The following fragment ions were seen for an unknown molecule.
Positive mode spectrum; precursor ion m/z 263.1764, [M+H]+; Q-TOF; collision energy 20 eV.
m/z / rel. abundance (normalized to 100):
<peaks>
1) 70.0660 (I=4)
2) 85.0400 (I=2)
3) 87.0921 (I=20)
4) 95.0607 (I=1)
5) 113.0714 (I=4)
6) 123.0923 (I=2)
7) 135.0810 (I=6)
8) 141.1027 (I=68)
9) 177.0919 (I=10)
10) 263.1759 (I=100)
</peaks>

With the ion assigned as [M+H]+, the free molecule has mass 263.1764 - 1.0073 = 262.1691.
Filtering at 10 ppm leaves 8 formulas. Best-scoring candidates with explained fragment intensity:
C12H23FN2O3 -0.6 ppm, 80%
C8H22N8S +1.2 ppm, 28%
C15H22N2O2 +3.8 ppm, 96%
C12H26N2O2S -9.1 ppm, 80%
C8H19FN8O +9.7 ppm, 88%
No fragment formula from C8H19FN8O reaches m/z 177.0919, yet C15H22N2O2 explains it as C11H13O2+.
Fragment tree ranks C15H22N2O2 first (+3.8 ppm, RDBE 6).
What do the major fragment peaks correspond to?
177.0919 C11H13O2+, loss of C4H10N2
141.1027 C7H13N2O+, loss of C8H10O
135.0810 C9H11O+, loss of C6H12N2O
113.0714 C5H9N2O+, loss of C10H14O
87.0921 C4H11N2+, loss of C11H12O2
70.0660 C4H8N+, loss of C11H15NO2; pyrrolinium (proline/pyrrolidine immonium)
Solution: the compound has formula C15H22N2O2 and SMILES c1c(C)ccc(OCCC(=O)N2CCC(N)C2)c1C.
